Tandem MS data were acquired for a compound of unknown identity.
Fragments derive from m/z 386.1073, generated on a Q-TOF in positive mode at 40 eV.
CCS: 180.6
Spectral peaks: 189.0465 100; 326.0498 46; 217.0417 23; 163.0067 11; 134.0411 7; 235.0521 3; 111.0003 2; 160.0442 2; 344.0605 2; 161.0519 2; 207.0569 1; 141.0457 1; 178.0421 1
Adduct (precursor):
[M+H]+
What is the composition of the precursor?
C20H18ClFN3O2+
Label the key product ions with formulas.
326.0498 C17H10ClFN3O+
Composition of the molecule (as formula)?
C20H17ClFN3O2
Predicted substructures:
amide, benzene ring, aryl fluoride, aryl chloride
Annotated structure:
CC(C)N(C(=O)c1nn(-c2cccc(F)c2)ccc1=O)c1ccc(Cl)cc1
Best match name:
N-(4-chlorophenyl)-1-(3-fluorophenyl)-4-oxo-N-(propan-2-yl)-1,4-dihydropyridazine-3-carboxamide
